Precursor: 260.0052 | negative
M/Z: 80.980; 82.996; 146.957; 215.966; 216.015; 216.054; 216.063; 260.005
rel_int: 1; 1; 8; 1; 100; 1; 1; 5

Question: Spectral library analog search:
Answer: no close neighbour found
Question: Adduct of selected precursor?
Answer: [M-H]-
Question: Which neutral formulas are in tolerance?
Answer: C11H10Cl2FNO (+0.5 ppm), C5H7F3N3O4P (-0.6 ppm), C9H11NO4S2 (-1.8 ppm); 17 CHNOPSFCl formulas within 5 ppm
Question: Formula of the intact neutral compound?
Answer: C9H11NO4S2
Question: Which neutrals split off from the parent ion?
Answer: CO2 (carbon dioxide) to 216.015
Question: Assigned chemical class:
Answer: Thiophenes / Thiophene carboxylic acids and derivatives
Question: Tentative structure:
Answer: O=C(O)c1cc(S(=O)(=O)N2CCCC2)cs1
Question: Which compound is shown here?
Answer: 4-(Pyrrolidin-1-ylsulfonyl)thiophene-2-carboxylic acid
Question: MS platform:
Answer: Orbitrap ID-X
Question: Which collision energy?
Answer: NCE 20
